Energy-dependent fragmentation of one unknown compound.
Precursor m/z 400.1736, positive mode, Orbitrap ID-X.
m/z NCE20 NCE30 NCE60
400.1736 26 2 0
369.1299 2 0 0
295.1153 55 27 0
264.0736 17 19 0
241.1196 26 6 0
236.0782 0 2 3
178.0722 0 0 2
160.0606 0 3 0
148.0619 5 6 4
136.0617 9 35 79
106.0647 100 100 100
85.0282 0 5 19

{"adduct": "[M+H]+", "fragments": "295.1153 C11H15N6O4+, 264.0736 C10H10N5O4+, 241.1196 C12H13N6+, 136.0617 C5H6N5+, 106.0647 C7H8N+, 85.0282 C4H5O2+", "formula": "C18H21N7O4", "smiles": "CNC(=O)C1OC(n2cnc3c(NCc4ccc(N)cc4)ncnc32)C(O)C1O", "name": "Ab-meca"}
